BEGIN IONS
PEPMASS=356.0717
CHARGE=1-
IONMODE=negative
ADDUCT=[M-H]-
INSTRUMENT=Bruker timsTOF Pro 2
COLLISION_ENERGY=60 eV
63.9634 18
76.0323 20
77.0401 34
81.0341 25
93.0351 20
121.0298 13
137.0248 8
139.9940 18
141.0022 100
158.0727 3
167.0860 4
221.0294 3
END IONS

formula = C17H15N3O4S
smiles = O=C(O)c1ccc(S(=O)(=O)Nc2cnn(Cc3ccccc3)c2)cc1
